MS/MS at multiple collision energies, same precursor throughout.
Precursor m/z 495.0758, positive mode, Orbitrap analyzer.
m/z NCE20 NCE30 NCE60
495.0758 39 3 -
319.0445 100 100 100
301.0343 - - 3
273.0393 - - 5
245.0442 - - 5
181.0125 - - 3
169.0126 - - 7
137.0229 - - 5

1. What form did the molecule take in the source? [M+H]+
2. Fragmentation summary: 319.0445 C15H11O8+
3. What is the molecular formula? C21H18O14
4. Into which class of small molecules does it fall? Phenylpropanoids and polyketides / Flavonoids
5. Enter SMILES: O=C(O)C1OC(Oc2c(O)cc(O)c3c(=O)c(O)c(-c4ccc(O)c(O)c4)oc23)C(O)C(O)C1O
6. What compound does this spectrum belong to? Hibifolin
